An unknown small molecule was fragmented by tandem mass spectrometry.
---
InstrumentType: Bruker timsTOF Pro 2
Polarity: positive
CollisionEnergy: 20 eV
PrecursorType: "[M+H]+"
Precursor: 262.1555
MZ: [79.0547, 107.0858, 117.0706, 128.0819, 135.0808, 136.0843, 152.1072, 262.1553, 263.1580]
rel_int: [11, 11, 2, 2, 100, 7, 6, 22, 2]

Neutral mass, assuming [M+H]+: 262.1555 - 1.0073 = 261.1482 Da.
Tolerance 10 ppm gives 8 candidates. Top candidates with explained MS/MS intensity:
C14H19N3O2 +1.9 ppm, 93%
C11H20FN3O3 -2.5 ppm, 26%
C12H24NO3P -4.4 ppm, 20%
C9H20ClN7 +5.2 ppm, 92%
C7H16FN9O +7.8 ppm, 93%
Coverage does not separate C14H19N3O2 from C7H16FN9O; the formula is C14H19N3O2 (+1.9 ppm, RDBE 7).
MS2 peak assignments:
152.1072 C9H14NO+, loss of C5H6N2O
135.0808 C9H11O+, loss of C5H9N3O
107.0858 C8H11+, loss of C6H9N3O2
79.0547 C6H7+, loss of C8H13N3O2
Possible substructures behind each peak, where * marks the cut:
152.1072 *NC(=O)C1C2C3CCC(C3)C12
135.0808 *C(=O)C1C2C3CCC(C3)C12
107.0858 *C1C2C3CCC(C3)C12
Result: N-[2-(3-methyl-1,2,4-oxadiazol-5-yl)ethyl]tricyclo[3.2.1.0,2,4]octane-3-carboxamide | C14H19N3O2 | Cc1noc(CCNC(=O)C2C3C4CCC(C4)C23)n1
